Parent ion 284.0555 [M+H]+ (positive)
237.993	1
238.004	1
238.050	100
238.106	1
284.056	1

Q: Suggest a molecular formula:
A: C13H11F2NO2S
Q: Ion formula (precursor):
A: C13H12F2NO2S+
Q: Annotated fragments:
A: 238.050 C12H10F2NS+
Q: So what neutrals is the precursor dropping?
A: CH2O2 (formic acid (or H2O + CO)) to 238.050
Q: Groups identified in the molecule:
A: carboxylic acid, benzene ring, thiazole, aryl fluoride
Q: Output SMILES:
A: CC(C)(C(=O)O)c1csc(-c2c(F)cccc2F)n1
Q: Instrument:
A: Orbitrap ID-X
Q: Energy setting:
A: NCE 30
